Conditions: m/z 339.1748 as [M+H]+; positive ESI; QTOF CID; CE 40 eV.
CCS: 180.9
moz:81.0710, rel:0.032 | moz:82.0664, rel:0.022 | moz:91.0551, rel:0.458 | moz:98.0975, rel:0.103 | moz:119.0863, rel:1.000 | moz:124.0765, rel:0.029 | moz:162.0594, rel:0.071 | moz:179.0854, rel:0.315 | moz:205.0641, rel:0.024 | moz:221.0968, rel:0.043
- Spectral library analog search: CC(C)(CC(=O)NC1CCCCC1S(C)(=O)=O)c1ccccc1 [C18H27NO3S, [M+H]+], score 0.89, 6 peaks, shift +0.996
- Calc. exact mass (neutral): 338.1664
- Provide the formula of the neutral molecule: C17H26N2O3S
- Precursor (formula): C17H27N2O3S+
- Hydrogen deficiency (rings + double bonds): 6
- Write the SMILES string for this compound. CC(C)(CC(=O)N1CCC(CS(N)(=O)=O)CC1)c1ccccc1
